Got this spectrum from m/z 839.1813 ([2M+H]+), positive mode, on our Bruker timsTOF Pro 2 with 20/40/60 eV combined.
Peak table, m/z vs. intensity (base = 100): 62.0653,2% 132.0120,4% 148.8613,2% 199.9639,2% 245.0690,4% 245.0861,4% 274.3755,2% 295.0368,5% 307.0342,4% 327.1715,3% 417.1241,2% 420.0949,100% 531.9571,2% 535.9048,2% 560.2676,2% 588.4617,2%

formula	C15H16F3N5O4S
groups	lactam, sulfonamide, benzene ring, trifluoromethyl
name	1-ethyl-N-{2-oxo-1-[3-(trifluoromethoxy)phenyl]pyrrolidin-3-yl}-1H-1,2,3-triazole-5-sulfonamide
smiles	c1nnn(CC)c1S(=O)(=O)NC1CCN(c2cccc(OC(F)(F)F)c2)C1=O
